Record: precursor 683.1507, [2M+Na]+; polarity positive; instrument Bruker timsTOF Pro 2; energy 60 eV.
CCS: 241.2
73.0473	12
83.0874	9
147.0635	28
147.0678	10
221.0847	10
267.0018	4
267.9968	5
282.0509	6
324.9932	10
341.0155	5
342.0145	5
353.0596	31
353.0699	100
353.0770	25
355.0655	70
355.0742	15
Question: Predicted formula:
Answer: C14H19ClN2O3S
Question: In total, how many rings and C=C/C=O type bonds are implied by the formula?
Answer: 6
Question: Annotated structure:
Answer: O=C(NCCc1cccc(Cl)c1)NCC1CCS(=O)(=O)C1
